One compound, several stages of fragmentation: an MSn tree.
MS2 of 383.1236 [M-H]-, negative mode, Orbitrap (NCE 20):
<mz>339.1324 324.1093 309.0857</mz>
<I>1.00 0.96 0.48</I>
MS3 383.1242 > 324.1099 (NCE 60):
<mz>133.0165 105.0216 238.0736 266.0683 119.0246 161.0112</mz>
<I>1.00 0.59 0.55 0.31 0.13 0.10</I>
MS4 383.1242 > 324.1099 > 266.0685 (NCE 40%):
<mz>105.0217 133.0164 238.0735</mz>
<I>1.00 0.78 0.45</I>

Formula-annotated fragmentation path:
C20H19N2O6- -(C2H3O2)-> C18H16N2O4- -(C3H6O)-> C15H10N2O3-
1. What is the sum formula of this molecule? C20H20N2O6
2. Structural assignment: COc1cc2cc(C(=O)NC(C(=O)O)c3ccccc3)[nH]c2c(OC)c1OC
